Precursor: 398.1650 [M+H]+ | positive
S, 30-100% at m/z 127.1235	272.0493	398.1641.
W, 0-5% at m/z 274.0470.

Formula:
C20H23N5O2S
What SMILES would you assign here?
N1CC2CCN(C(=O)Nc3nc(-c4ccc5c(c4)CCC(=O)N5)cs3)CC2C1
Instrument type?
Bruker timsTOF Pro 2
Collision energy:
20 eV
CCS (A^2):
205.2
